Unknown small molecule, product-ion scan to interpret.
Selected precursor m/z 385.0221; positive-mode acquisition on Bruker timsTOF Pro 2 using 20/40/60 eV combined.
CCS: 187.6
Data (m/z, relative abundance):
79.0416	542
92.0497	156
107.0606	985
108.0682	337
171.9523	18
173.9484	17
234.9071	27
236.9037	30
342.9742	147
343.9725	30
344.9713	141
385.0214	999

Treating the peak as [M+H]+ leaves a neutral of 385.0221 - 1.0073 = 384.0148 Da.
Allowing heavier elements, C15H17BrN2O3S fits at +1.3 ppm (RDBE 8).
Fragments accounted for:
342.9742 C12H12BrN2O3S+, loss of propene (C3H6)
108.0682 C6H8N2+, loss of C9H10BrO3S
107.0606 C6H7N2+, loss of C9H11BrO3S
92.0497 C6H6N+, loss of C9H12BrNO3S
79.0416 C5H5N+, loss of C10H13BrNO3S
Structural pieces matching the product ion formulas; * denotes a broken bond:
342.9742 *Oc1cc(S(=O)(=O)NCc2cccnc2)ccc1Br
108.0682 *NCc1cccnc1
107.0606 *NCc1cccnc1
92.0497 *Cc1cccnc1
The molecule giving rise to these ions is c1ccncc1CNS(=O)(=O)c1ccc(Br)c(OCCC)c1 (C15H17BrN2O3S).
